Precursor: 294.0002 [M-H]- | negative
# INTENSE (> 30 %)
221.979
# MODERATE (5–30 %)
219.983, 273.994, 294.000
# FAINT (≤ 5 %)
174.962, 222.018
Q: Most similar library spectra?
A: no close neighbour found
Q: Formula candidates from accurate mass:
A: C6H9F3NO7P (+2.0 ppm), C16H3F2NO3 (-2.1 ppm), C10H11ClFNO4S (-2.2 ppm); 30 CHNOPSFCl formulas within 5 ppm
Q: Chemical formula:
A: C10H11ClFNO4S
Q: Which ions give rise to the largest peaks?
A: 273.994 C10H9ClNO4S-; 174.962 C6H4ClO2S-
Q: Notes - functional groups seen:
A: carboxylic acid, sulfonamide, benzene ring, aryl fluoride, aryl chloride
Q: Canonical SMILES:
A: CN(CCC(=O)O)S(=O)(=O)c1ccc(Cl)cc1F
Q: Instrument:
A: Orbitrap ID-X
Q: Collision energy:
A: NCE 15%
